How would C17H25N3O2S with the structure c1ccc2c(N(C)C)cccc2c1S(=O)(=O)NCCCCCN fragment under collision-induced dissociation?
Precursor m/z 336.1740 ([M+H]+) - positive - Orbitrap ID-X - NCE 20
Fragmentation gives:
84.0808 7 C5H10N+
86.0964 20 C5H12N+
170.0967 99 C12H12N+
171.1045 4 C12H13N+
172.1122 7 C12H14N+
174.0918 3
186.0918 3
234.0588 16 C12H12NO2S+
319.1480 12 C17H23N2O2S+
336.1744 100 C17H26N3O2S+
